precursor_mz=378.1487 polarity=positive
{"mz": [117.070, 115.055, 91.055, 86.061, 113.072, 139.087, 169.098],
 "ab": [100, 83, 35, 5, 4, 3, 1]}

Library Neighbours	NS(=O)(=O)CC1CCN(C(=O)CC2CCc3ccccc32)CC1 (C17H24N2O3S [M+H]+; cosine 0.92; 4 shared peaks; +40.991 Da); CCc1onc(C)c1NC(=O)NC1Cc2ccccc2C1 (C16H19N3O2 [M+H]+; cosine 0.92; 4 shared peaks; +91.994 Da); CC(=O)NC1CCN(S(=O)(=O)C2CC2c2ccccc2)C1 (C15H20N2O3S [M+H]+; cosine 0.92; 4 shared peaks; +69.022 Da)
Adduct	[M+H]+
Formula	C18H23N3O4S
Fragments	117.070 C9H9+, 115.055 C9H7+, 113.072 C5H9N2O+, 91.055 C7H7+, 86.061 C4H8NO+
Diagnostic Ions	91.055 = benzyl/tropylium
Smiles	CC(C)c1nnc(C2CN(S(=O)(=O)C3Cc4ccccc4C3)CCO2)o1
Instrument	Bruker timsTOF Pro 2
Collision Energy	60 eV
Ccs	184.6
